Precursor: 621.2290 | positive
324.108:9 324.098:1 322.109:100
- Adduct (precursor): [2M+Na]+
- What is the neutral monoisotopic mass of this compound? 299.1191
- Top-ranked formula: C14H21NO4S
- Fragment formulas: 322.109 C14H21NNaO4S+
- MS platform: Bruker timsTOF Pro 2
- Which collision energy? 40 eV
- Collision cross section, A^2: 246.5
